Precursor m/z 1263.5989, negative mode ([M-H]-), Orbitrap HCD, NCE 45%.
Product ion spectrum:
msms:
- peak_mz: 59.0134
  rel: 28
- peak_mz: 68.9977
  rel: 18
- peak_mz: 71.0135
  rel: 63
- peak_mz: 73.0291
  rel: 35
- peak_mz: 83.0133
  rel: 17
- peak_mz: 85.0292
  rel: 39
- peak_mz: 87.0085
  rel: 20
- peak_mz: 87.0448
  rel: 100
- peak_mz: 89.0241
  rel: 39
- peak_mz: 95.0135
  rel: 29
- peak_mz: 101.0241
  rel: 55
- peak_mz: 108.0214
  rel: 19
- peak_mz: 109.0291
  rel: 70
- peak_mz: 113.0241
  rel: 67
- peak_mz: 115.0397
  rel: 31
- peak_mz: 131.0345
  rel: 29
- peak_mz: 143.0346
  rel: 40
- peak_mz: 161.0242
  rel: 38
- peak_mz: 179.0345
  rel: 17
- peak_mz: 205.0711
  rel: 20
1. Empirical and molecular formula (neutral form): C60H96O28
2. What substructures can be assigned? carboxylic acid, ester, alcohol, glycoside
3. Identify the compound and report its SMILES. CC(=O)OC1C(OC(=O)C(C)C)C2(CO)C(CC1(C)C)C1=CCC3C4(C)CCC(OC5OC(C)C(OC6OC(C(=O)O)C(O)C(OC7OC(CO)C(O)C(O)C7OC7OC(CO)C(O)C(O)C7O)C6O)C(O)C5O)C(C)(C)C4CCC3(C)C1(C)C(O)C2O
